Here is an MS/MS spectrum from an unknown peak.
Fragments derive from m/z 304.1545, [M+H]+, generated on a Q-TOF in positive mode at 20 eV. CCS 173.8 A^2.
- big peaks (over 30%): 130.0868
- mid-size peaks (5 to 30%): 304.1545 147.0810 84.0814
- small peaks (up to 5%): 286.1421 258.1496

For [M+H]+ the neutral molecule weighs 304.1545 - 1.0073 = 303.1472.
Mass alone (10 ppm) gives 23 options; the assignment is C17H21NO4, error +0.5 ppm, RDBE 8.
Explaining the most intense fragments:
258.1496 C16H20NO2+, loss of formic acid (or H2O + CO) (CH2O2)
147.0810 C10H11O+, loss of C7H11NO3
130.0868 C6H12NO2+, loss of C11H10O2
84.0814 C5H10N+, loss of C12H12O4; tetrahydropyridinium (piperidine type)
Cleavage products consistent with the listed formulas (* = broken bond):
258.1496 *C1CCCCN1C(=O)Cc1ccc2c(c1)CCCO2
147.0810 *Cc1ccc2c(c1)CCCO2
130.0868 *N1CCCCC1C(=O)O
84.0814 *C1CCCCN1*
Structure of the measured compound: 1-[2-(3,4-dihydro-2H-1-benzopyran-6-yl)acetyl]piperidine-2-carboxylic acid, C17H21NO4, C(C(=O)N1CCCCC1C(=O)O)c1ccc2c(c1)CCCO2.
